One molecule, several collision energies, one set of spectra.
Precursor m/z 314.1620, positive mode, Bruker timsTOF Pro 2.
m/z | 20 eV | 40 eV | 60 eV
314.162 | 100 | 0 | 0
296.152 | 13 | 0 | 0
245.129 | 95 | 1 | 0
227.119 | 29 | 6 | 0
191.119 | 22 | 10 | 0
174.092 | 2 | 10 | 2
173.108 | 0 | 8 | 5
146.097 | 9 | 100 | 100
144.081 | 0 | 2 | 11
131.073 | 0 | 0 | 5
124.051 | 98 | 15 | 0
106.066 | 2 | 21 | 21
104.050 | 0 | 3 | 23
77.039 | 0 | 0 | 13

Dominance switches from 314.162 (C16H20N5O2+) to 146.097 (C10H12N+) across the collision energy range.
adduct: [M+H]+
fragments: 296.152 C16H18N5O+, 245.129 C14H17N2O2+, 227.119 C14H15N2O+, 191.119 C11H15N2O+, 146.097 C10H12N+, 144.081 C10H10N+, 124.051 C5H6N3O+, 106.066 C7H8N+
formula: C16H19N5O2
smiles: O=C(CCn1cncn1)NC1CCCN(c2ccccc2)C1=O
name: N-(2-oxo-1-phenylpiperidin-3-yl)-3-(1H-1,2,4-triazol-1-yl)propanamide
